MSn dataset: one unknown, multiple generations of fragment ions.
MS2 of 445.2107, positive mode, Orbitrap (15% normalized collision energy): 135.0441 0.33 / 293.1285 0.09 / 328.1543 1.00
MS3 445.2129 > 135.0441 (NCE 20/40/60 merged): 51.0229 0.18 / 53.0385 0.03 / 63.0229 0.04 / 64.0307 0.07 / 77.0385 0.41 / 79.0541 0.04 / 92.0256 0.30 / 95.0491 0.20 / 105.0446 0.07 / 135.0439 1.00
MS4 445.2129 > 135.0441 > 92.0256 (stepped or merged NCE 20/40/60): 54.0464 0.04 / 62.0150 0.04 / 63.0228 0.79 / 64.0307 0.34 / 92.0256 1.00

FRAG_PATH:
C27H29N2O4+ -(C19H22N2O2)-> C8H7O2+ -(C2H3O)-> C6H4O+
- Ionized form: [M+H]+
- State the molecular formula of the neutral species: C27H28N2O4
- Proposed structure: CCOc1ccc(C(CNC(=O)c2ccccc2OC)c2c[nH]c3ccccc23)cc1OC
